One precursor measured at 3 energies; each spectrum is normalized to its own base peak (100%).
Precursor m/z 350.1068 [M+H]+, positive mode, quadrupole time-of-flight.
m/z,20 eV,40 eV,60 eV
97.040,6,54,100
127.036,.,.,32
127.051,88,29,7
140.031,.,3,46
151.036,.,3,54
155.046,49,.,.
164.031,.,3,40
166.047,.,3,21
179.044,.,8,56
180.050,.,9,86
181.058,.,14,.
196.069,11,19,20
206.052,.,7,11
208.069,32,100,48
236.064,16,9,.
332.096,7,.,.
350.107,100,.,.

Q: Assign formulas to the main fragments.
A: 236.064 C11H8F2N3O+, 208.069 C10H8F2N3+, 206.052 C10H6F2N3+, 196.069 C9H8F2N3+, 181.058 C9H7F2N2+, 164.031 C9H4F2N+, 155.046 C6H7N2O3+
Q: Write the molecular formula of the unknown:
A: C15H13F2N5O3
Q: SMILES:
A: Cc1noc(COCC(=O)Nc2cc(-c3cccc(F)c3F)n[nH]2)n1
